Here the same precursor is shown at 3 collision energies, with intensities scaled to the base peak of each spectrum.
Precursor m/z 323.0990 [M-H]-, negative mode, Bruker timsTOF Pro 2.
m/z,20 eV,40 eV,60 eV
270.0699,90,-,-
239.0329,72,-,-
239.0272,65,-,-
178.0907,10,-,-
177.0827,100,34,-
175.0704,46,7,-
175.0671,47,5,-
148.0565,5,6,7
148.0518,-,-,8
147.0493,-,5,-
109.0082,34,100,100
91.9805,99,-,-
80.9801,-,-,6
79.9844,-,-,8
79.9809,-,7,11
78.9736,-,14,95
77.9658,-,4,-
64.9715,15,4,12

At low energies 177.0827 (C10H10FN2-) dominates the spectrum; 109.0082 (C9H-) does so at high energies.
1. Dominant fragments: 177.0827 C10H10FN2-, 109.0082 C9H-, 91.9805 CH2NO2S-, 79.9809 H2NO2S-, 78.9736 HNO2S-, 64.9715 HO2S-
2. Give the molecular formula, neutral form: C14H17FN4O2S
3. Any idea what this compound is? (2-cyanoethyl)({[2-(6-fluoro-1H-indol-3-yl)ethyl]sulfamoyl})methylamine
4. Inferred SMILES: CN(CCC#N)S(=O)(=O)NCCc1c[nH]c2cc(F)ccc12
